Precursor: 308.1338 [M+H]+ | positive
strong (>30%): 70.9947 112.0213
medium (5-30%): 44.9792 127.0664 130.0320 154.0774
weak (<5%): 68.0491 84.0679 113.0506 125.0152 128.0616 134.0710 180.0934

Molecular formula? C14H18FN5S. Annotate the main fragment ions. 154.0774 C7H9FN3+, 112.0213 C5H6NS+. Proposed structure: Cc1nc(CN2CCN(c3ncnc(C)c3F)CC2)cs1. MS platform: Orbitrap ID-X. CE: NCE 60%.
